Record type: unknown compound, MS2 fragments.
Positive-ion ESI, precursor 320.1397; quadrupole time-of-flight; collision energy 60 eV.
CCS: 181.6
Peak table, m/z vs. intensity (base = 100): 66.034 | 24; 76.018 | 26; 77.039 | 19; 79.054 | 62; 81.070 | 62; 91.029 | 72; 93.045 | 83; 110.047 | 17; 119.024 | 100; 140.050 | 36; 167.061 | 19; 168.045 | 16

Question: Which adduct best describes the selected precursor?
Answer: [M+H]+
Question: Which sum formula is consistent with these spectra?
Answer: C19H17N3O2
Question: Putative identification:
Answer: N-[6-(2-cyanophenoxy)pyridin-3-yl]cyclohex-3-ene-1-carboxamide
Question: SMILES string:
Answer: N#Cc1ccccc1Oc1ccc(NC(=O)C2CC=CCC2)cn1
